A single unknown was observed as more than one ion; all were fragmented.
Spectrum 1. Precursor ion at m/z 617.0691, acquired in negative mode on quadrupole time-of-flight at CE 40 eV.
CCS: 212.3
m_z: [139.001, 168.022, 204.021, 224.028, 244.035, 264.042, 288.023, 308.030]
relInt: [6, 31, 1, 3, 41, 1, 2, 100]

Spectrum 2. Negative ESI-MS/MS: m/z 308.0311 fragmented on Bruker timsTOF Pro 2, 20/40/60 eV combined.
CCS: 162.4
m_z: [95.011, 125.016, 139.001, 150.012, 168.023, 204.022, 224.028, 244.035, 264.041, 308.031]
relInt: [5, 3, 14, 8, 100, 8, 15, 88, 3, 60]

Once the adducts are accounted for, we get 309.0382 from 617.0691 as [2M-H]-, 309.0384 from 308.0311 as [M-H]-.
What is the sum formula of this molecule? C12H11ClF3NO3
Which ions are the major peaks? from the [2M-H]- precursor, 308.030 C12H10ClF3NO3-; 244.035 C11H9ClF2NO-; 168.022 C8H7ClNO-; 139.001 C4H2F3O2-
SMILES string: Cc1cc(Cl)ccc1C(=O)NC(CC(=O)O)C(F)(F)F
